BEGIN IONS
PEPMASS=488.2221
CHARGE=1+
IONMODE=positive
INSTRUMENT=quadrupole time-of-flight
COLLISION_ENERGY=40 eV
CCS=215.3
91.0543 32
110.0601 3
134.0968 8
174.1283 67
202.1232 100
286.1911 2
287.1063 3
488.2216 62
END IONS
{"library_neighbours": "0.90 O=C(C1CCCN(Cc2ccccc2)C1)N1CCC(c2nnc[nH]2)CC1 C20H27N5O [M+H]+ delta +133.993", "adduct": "[M+H]+", "formula": "C25H33N3O5S", "fragments": "202.1232 C13H16NO+; 174.1283 C12H16N+; 134.0968 C9H12N+; 110.0601 C6H8NO+; 91.0543 C7H7+", "groups": "amide, methoxy, tertiary amine, sulfonamide, benzene ring, piperidine, piperazine", "smiles": "O(C)c1ccc(OC)cc1S(=O)(=O)N1CCN(C(=O)C2CCCN(Cc3ccccc3)C2)CC1"}
